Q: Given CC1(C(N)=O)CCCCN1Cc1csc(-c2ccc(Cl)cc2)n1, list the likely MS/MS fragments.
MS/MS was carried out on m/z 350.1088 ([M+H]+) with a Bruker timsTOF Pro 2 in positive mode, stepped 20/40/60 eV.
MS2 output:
strong (>30%): 207.9995 [C10H7ClNS+] 305.0888 [C16H18ClN2S+] 350.1095 [C17H21ClN3OS+]
medium (5-30%): 70.9955 138.0112
weak (<5%): 96.0816 [C6H10N+]
Collision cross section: 183.3
